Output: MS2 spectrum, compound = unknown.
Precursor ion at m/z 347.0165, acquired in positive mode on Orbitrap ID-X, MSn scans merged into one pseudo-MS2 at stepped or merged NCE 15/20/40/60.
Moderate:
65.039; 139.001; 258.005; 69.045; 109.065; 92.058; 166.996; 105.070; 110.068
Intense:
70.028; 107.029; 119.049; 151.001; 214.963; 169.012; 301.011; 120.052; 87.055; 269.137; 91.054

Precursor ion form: [M+H]+. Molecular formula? C12H11FN2O5S2. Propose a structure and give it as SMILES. NC(=O)CC(NS(=O)(=O)c1cc2cc(F)ccc2s1)C(=O)O.
